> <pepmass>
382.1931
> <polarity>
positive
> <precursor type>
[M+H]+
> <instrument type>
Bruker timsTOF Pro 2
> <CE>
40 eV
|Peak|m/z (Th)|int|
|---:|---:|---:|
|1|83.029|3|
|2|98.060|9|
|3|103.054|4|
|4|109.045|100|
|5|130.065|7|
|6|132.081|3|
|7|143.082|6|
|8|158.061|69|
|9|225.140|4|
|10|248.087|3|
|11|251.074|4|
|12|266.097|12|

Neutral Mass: 381.1853
Precursor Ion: C22H25FN3O2+
Fragments: 158.061 C10H8NO+, 109.045 C7H6F+, 98.060 C5H8NO+
Diagnostic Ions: 109.045 = fluorobenzyl
Formula: C22H24FN3O2
Rdbe: 12
Groups: amide; tertiary amine; benzene ring; indole; morpholine; aryl fluoride
Smiles: Cc1ccc2cc(C(=O)NCC3CN(Cc4ccc(F)cc4)CCO3)[nH]c2c1
